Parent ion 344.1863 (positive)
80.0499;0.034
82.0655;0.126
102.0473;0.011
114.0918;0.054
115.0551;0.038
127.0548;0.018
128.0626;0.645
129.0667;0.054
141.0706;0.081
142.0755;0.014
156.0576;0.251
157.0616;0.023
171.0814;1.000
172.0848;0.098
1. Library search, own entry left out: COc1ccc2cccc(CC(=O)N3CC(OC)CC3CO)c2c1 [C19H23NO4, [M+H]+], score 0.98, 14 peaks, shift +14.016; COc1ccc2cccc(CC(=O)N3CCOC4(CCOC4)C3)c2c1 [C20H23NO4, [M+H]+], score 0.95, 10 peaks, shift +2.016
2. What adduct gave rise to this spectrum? [M+H]+
3. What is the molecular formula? C20H25NO4
4. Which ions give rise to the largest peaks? 171.0814 C12H11O+; 156.0576 C11H8O+; 141.0706 C11H9+; 128.0626 C10H8+; 82.0655 C5H8N+
5. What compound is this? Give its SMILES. c1cc(OC)cc2c(CC(=O)N3CC(OC)CC3COC)cccc12
6. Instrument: Bruker timsTOF Pro 2
7. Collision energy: 60 eV
8. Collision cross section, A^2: 178.3
